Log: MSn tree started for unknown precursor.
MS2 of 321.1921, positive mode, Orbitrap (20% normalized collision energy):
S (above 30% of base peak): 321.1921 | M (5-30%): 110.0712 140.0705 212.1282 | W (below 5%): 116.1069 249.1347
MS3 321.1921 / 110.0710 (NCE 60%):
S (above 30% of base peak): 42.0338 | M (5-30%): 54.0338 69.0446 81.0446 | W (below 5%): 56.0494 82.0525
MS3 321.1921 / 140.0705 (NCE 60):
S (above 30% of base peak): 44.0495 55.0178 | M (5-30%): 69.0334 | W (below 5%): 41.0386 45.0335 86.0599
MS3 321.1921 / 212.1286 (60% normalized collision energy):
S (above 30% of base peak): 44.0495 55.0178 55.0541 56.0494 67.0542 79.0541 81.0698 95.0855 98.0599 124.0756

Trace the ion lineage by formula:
C16H25N4O3+, minus C11H17NO3 gives C5H8N3+
C16H25N4O3+, minus C9H15N3O gives C7H10NO2+
C16H25N4O3+, minus C5H7N3 gives C11H18NO3+
Adduct	[M+H]+
Formula	C16H24N4O3
Smiles	Cn1cc(N2CC(C(=O)N3CCOCC3(C)C)CCC2=O)cn1
